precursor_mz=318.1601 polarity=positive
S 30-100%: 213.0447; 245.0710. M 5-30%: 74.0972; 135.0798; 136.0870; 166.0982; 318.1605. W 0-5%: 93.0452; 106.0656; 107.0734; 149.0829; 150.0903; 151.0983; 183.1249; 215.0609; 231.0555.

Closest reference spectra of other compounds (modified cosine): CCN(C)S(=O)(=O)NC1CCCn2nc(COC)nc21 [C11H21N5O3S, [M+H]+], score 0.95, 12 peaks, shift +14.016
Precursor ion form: [M+H]+
Enter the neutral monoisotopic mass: 317.1522
Which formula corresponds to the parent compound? C12H23N5O3S
Moieties: methoxy, sulfonamide
Proposed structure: C(OC)c1nc2n(n1)CCCC2NS(=O)(=O)N(C)C(C)C
Instrument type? Bruker timsTOF Pro 2
CE: stepped 20/40/60 eV
CCS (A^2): 170.8
